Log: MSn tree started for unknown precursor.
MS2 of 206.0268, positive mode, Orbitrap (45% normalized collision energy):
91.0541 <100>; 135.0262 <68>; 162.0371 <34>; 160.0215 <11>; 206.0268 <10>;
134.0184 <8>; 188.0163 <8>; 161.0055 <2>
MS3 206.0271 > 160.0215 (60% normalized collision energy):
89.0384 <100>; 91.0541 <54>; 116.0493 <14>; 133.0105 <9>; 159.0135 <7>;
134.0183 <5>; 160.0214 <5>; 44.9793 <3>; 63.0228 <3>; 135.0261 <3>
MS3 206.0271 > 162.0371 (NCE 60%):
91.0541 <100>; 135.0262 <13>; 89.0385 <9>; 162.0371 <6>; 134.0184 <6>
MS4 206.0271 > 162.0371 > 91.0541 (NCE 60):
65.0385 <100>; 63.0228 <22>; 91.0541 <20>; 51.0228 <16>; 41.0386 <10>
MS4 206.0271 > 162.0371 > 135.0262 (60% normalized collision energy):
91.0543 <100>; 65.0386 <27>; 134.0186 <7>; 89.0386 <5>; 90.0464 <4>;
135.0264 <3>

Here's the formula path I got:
C10H8NO2S+ -(CH2O2)-> C9H6NS+
C10H8NO2S+ -(CO2)-> C9H8NS+ -(CHN)-> C8H7S+
{"adduct": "[M+H]+", "formula": "C10H7NO2S", "smiles": "O=C(O)c1ccc(-c2cscn2)cc1"}
